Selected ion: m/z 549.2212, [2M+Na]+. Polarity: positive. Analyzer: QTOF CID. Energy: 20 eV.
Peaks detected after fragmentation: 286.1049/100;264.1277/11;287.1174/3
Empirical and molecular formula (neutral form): C14H17NO4. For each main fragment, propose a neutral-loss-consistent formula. 286.1049 C14H17NNaO4+.
